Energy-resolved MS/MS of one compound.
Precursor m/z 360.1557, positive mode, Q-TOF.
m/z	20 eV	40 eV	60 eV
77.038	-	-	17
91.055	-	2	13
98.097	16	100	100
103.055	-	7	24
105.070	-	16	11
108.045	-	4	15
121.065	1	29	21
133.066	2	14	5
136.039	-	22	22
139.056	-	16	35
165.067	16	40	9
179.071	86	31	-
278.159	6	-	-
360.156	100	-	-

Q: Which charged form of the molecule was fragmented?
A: [M+H]+
Q: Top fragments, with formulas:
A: 179.071 C10H11O3+; 165.067 C8H9N2O2+; 136.039 C7H6NO2+; 133.066 C9H9O+; 121.065 C8H9O+; 108.045 C6H6NO+; 105.070 C8H9+; 103.055 C8H7+
Q: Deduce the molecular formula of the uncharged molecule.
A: C18H21N3O5
Q: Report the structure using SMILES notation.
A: N(CCc1ccc(OCC(=O)O)cc1)C(=O)c1c(C)c(C)nn(C)c1=O
